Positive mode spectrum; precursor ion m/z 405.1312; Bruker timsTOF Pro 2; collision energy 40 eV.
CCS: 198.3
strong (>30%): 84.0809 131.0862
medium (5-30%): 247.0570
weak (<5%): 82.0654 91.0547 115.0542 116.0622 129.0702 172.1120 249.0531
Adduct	[M+H]+
Formula	C20H24N2O3S2
Fragments	247.0570 C9H15N2O2S2+, 131.0862 C10H11+, 91.0547 C7H7+, 84.0809 C5H10N+
Smiles	O=C(Cc1ccc2c(c1)CCC2)N1CCC(NS(=O)(=O)c2cccs2)CC1
Name	N-{1-[2-(2,3-dihydro-1H-inden-5-yl)acetyl]piperidin-4-yl}thiophene-2-sulfonamide
